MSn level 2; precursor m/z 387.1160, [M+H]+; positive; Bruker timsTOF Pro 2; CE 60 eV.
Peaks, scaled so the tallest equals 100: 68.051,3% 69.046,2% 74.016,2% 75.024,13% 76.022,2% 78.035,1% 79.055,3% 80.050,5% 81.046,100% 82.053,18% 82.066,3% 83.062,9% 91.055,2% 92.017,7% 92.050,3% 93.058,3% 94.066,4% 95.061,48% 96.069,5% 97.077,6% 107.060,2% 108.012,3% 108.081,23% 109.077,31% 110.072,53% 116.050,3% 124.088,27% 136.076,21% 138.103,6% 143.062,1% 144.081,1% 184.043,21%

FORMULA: C15H22N4O4S2
SMILES: O=S(=O)(c1cccc(S(=O)(=O)N(C)C)c1)N(C)Cc1ccnn1CC
